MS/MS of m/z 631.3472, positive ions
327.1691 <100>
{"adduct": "[2M+Na]+", "formula": "C17H24N2O3", "fragments": "327.1691 C17H24N2NaO3+", "instrument": "Bruker timsTOF Pro 2", "collision_energy": "40 eV", "ccs": "252.6"}
